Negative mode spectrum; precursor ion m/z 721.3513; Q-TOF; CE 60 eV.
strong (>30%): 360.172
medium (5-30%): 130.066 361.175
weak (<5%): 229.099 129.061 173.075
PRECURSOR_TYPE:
[2M-H]-
Proposed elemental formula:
C22H23N3O2
Top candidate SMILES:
Cc1ccc2[nH]c(C(=O)NC(C)c3cccc(N4CCCC4=O)c3)cc2c1
Which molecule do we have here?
5-methyl-N-{1-[3-(2-oxopyrrolidin-1-yl)phenyl]ethyl}-1H-indole-2-carboxamide
